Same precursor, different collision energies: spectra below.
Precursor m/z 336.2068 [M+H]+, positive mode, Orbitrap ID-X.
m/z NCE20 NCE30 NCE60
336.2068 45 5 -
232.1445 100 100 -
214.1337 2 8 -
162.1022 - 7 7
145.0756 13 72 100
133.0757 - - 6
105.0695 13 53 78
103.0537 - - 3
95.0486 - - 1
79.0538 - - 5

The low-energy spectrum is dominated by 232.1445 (C13H18N3O+), the high-energy spectrum by 145.0756 (C9H9N2+).
{"formula": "C21H25N3O", "smiles": "n1(C(C)c2ccccc2)c(CCNC(=O)C(C)C)nc2ccccc21"}
